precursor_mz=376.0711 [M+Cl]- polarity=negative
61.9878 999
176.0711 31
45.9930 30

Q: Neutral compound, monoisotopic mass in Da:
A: 341.1021
Q: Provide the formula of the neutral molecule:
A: C12H18F3N3O3S
Q: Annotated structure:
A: Cc1c(S(=O)(=O)N2CCCC(O)(C(F)(F)F)CC2)cnn1C
Q: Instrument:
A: Orbitrap ID-X
Q: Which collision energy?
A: NCE 60%
